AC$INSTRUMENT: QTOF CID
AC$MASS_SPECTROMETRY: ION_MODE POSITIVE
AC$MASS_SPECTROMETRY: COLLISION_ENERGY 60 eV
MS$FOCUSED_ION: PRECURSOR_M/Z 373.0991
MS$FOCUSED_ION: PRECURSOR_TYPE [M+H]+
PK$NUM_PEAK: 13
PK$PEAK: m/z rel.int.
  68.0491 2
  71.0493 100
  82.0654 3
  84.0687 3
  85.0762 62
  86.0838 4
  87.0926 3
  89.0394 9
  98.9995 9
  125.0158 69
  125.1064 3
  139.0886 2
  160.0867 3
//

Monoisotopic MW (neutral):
372.0911
Which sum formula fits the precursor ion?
C16H22ClN2O4S+
Which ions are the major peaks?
125.0158 C7H6Cl+; 89.0394 C7H5+; 86.0838 C4H10N2+; 85.0762 C4H9N2+; 71.0493 C4H7O+
Peak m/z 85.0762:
C4H9N2+
Which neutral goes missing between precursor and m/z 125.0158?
C9H16N2O4S
Are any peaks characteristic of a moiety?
125.0158 = chlorobenzyl
Neutral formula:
C16H21ClN2O4S
Number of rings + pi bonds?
7
Functional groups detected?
amide, sulfonamide, benzene ring, piperazine, aryl chloride
Best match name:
1-(5-chloro-2-methylbenzenesulfonyl)-4-(oxolane-2-carbonyl)piperazine
What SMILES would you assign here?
Cc1ccc(Cl)cc1S(=O)(=O)N1CCN(C(=O)C2CCCO2)CC1
